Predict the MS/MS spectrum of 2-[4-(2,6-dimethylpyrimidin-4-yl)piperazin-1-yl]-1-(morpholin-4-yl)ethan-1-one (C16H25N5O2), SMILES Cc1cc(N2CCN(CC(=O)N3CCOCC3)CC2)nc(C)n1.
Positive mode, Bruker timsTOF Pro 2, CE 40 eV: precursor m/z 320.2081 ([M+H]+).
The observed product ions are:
**Major** 150.103 / 176.119
**Moderate** 82.066 / 109.077 / 124.088 / 136.088 / 205.145 / 320.208
**Minor** 100.076 / 107.061 / 137.095 / 178.134
